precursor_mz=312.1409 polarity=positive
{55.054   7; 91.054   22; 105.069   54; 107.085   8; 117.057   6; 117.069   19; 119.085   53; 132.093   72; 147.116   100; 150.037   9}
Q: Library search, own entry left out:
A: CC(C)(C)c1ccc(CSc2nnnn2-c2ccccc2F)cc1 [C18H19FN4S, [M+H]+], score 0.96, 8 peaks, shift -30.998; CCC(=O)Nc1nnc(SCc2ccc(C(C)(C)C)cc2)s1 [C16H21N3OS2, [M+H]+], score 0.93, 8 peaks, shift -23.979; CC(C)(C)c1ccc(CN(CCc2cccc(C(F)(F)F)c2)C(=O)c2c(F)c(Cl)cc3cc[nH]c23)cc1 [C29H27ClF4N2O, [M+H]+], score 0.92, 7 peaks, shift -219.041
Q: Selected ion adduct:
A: [M+H]+
Q: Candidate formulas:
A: C13H24Cl2FN3 (+1.6 ppm), C19H21NOS (-2.4 ppm), C13H26ClNO3S (+4.6 ppm), C19H18FNO2 (+4.7 ppm); 15 CHNOPSFCl formulas within 5 ppm
Q: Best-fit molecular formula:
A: C19H21NOS
Q: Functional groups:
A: lactam, thioether, benzene ring
Q: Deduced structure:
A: CC(C)(C)c1ccc(CN2C(=O)CSc3ccccc32)cc1
Q: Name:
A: 4-(4-tert-butylbenzyl)-2H-1,4-benzothiazin-3(4H)-one
Q: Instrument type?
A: Orbitrap ID-X
Q: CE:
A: NCE 60
